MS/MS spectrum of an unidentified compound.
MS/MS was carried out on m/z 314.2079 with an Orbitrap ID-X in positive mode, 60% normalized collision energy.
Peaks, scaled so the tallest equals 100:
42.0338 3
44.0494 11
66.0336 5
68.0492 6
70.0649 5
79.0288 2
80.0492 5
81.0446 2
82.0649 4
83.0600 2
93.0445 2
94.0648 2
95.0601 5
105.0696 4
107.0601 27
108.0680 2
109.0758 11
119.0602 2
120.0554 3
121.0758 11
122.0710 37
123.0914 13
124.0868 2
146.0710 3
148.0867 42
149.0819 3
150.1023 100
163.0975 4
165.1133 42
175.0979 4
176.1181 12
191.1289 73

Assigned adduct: [M+H]+. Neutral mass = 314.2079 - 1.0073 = 313.2006 Da.
Mass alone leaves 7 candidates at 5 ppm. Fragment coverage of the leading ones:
C15H27N3O4 +1.5 ppm, 58%
C16H23N7 -2.8 ppm, 99%
C18H26F3N -3.5 ppm, 10%
C9H28N7O3P +4.8 ppm, 24%
For C16H23N7, m/z 165.1133 corresponds to C8H13N4+; C15H27N3O4 offers no such fragment.
Fragment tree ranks C16H23N7 first (-2.8 ppm, RDBE 9).
How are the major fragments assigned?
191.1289 C10H15N4+, loss of C6H9N3
165.1133 C8H13N4+, loss of C8H11N3
150.1023 C8H12N3+, loss of C8H12N4
148.0867 C8H10N3+, loss of C8H14N4
122.0710 C6H8N3+, loss of C10H16N4
Formula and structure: C16H23N7; Cc1cc(N2CCN(c3ccc(N(C)C)nn3)CC2)nc(C)n1
